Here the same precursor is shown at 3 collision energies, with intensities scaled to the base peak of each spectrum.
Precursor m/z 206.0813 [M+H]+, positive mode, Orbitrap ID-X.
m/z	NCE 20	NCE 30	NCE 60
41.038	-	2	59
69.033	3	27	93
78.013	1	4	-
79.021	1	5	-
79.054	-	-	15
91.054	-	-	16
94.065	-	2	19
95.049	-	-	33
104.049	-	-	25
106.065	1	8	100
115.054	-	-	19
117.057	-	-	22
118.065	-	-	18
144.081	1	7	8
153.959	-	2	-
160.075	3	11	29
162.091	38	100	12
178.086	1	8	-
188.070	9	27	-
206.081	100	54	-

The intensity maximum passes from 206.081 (C11H12NO3+) at low energy to 106.065 (C7H8N+) at high energy.
{"fragments": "188.070 C11H10NO2+; 162.091 C10H12NO+; 160.075 C10H10NO+; 118.065 C8H8N+; 117.057 C8H7N+; 115.054 C9H7+; 106.065 C7H8N+; 104.049 C7H6N+", "formula": "C11H11NO3", "name": "4-(2-Oxo-pyrrolidin-1-yl)-benzoic acid", "smiles": "O=C(O)c1ccc(N2CCCC2=O)cc1"}
